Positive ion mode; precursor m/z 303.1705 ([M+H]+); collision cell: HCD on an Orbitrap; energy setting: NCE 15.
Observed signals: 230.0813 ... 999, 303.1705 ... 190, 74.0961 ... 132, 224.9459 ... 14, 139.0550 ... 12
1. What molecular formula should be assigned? C17H22N2O3
2. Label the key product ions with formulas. 230.0813 C13H12NO3+; 74.0961 C4H12N+
3. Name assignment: 3-(2-hydroxy-6-methoxyquinolin-3-yl)-N-methyl-N-propylpropanamide
4. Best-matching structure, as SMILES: CCCN(C)C(=O)CCc1cc2cc(OC)ccc2[nH]c1=O
